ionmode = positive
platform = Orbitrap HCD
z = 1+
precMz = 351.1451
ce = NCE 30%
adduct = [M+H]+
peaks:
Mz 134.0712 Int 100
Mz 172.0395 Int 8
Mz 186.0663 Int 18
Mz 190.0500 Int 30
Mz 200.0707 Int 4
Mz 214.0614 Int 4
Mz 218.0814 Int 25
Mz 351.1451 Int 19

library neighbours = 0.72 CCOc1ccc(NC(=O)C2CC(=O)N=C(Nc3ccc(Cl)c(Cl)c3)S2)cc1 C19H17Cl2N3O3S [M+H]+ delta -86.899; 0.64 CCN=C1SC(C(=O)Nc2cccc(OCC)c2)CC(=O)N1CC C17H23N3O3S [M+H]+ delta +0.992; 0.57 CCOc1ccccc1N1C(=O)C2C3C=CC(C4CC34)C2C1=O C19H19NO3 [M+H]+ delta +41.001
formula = C19H18N4O3
smiles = C(=O)(Nc1ccccc1OCC)C1CC(=O)n2c(nc3ccccc32)N1
name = N-(2-ethoxyphenyl)-4-oxo-1,2,3,4-tetrahydropyrimido[1,2-a]benzimidazole-2-carboxamide
